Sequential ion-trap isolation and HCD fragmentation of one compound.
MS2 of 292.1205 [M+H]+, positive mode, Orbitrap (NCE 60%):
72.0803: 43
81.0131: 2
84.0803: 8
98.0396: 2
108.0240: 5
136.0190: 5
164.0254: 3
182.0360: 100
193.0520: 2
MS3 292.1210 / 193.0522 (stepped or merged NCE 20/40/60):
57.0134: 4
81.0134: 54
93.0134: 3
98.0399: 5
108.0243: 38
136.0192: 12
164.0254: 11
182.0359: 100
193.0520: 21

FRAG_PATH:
C13H15FN5O2+, minus C5H9NO gives C8H6FN4O+
FORMULA	C13H14FN5O2
SMILES	O=C(NCC(=O)N1CCCC1)c1cc(F)cc2n[nH]nc12
